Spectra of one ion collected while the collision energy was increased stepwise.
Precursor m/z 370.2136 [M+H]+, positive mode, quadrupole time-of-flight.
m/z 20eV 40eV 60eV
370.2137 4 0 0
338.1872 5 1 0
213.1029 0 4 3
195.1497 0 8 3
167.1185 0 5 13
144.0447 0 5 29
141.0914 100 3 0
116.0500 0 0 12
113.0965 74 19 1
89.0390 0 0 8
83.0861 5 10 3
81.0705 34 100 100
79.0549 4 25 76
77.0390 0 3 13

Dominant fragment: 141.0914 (C8H13O2+) at low energy, 81.0705 (C6H9+) at high energy.
Formula	C21H27N3O3
Smiles	COCCC1(C(=O)N2CCN(C(=O)c3cc4ccccc4[nH]3)CC2)CCC1
